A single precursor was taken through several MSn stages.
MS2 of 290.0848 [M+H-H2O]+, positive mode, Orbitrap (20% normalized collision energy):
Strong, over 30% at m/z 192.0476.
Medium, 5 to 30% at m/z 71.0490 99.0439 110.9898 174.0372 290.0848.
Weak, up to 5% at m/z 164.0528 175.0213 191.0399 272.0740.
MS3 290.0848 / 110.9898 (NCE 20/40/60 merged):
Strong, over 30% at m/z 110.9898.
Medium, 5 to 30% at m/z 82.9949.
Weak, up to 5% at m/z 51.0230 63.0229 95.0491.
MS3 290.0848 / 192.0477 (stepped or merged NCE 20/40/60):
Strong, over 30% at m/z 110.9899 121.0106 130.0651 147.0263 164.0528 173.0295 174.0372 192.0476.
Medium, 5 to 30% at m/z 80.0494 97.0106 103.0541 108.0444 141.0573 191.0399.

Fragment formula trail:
C15H16NO3S+, minus C5H6O2 gives C10H10NOS+
FORMULA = C15H17NO4S
SMILES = N(CC(O)c1ccc(-c2cccs2)o1)C(=O)C1CCOC1
